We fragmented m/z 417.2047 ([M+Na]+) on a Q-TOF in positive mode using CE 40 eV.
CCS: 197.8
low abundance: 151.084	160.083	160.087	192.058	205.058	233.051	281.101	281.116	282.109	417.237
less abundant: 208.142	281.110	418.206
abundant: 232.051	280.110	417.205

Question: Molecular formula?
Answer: C18H30N6O2S
Question: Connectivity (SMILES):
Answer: n1nc2n(c1SCC(=O)N1CCN(CC(=O)NC(C)C)CC1)CCCCC2
